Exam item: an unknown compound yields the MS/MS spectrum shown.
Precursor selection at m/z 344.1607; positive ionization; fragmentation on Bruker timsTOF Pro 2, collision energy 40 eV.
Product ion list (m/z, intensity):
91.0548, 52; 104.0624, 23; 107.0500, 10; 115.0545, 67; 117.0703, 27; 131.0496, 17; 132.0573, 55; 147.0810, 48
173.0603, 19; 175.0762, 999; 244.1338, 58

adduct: [M+H]+
fragments: 244.1338 C15H18NO2+; 175.0762 C11H11O2+; 132.0573 C7H6N3+; 115.0545 C9H7+; 91.0548 C7H7+
formula: C18H21N3O4
rdbe: 10
smiles: COc1ccc(C(=O)NC2COCC2Oc2cn[nH]c2)cc1C1CC1
